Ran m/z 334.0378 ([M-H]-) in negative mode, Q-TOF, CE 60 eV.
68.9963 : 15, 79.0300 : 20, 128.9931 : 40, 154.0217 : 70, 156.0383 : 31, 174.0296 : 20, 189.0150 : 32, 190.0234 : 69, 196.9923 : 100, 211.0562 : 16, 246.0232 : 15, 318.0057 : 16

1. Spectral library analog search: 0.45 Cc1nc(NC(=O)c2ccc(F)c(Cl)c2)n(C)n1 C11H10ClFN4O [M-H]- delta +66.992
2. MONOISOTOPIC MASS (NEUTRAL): 335.0449
3. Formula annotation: C13H10ClF4N3O
4. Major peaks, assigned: 318.0057 C12H5ClF4N3O-, 246.0232 C12H6ClFN3-, 190.0234 C6H3F3N3O-, 156.0383 C6H4F2N3-, 68.9963 CF3-
5. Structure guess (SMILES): Cc1c(C(F)(F)F)nn(C)c1NC(=O)c1ccc(F)c(Cl)c1
